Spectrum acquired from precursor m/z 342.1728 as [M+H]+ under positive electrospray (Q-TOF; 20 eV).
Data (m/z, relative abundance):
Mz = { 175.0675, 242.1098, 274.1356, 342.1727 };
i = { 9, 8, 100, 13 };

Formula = C18H20FN5O
Smiles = COC1CC(c2ncc[nH]2)N(Cc2ccn(-c3ccccc3F)n2)C1
Name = 1-(2-fluorophenyl)-3-{[(4R)-2-(1H-imidazol-2-yl)-4-methoxypyrrolidin-1-yl]methyl}-1H-pyrazole
